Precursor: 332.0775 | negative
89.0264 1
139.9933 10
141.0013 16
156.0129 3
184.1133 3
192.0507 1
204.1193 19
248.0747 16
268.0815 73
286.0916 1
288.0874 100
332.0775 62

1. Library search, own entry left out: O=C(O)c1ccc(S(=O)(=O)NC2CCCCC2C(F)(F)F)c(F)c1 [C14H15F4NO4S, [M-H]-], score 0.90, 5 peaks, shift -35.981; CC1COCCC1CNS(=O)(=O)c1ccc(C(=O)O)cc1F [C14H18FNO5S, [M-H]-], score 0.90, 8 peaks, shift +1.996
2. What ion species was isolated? [M-H]-
3. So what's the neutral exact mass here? 333.0846
4. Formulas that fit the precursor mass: C14H17F2NO4S (+0.4 ppm), C7H12ClF4N9 (+2.2 ppm), C14H21Cl2N3S (+4.4 ppm), C11H19Cl2F2N3O2 (+7.6 ppm), C16H16ClN3O3 (-9.7 ppm); 72 CHNOPSFCl formulas within 10 ppm
5. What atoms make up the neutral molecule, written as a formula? C14H17F2NO4S
6. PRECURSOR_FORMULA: C14H16F2NO4S-
7. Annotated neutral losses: CO2 (carbon dioxide) to 288.0874
8. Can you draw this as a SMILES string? O=C(O)c1ccc(S(=O)(=O)NCC2CCCC(F)C2)c(F)c1
9. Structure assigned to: 3-fluoro-4-{[(3-fluorocyclohexyl)methyl]sulfamoyl}benzoic acid
10. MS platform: Bruker timsTOF Pro 2
11. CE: 20 eV
12. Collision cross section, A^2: 179.4
